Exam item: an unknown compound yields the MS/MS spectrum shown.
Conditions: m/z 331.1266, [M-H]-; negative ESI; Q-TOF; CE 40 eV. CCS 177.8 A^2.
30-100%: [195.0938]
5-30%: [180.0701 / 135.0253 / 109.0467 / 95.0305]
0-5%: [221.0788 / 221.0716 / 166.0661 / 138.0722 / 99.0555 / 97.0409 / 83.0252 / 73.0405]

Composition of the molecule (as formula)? C18H18F2N2O2. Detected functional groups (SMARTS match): amide, benzene ring, aryl fluoride. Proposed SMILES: CC(NC(=O)CNC(=O)Cc1cccc(F)c1)c1ccc(F)cc1.
